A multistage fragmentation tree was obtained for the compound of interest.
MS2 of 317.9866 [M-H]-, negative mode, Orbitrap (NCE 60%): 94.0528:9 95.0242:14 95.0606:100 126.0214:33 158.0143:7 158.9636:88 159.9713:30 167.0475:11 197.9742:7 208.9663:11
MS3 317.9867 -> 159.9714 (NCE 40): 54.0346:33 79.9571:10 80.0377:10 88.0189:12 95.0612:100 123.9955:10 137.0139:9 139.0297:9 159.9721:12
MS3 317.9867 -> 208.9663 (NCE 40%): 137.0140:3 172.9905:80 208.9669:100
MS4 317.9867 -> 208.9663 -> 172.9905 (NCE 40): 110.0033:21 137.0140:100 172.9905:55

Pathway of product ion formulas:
C11H10Cl2N3O2S- -(C5H6N2O2S)-> C6H4Cl2N-
Molecular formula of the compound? C11H11Cl2N3O2S
Write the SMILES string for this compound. c1cc(Cl)c(Cl)cc1NS(=O)(=O)c1cn(C)nc1C
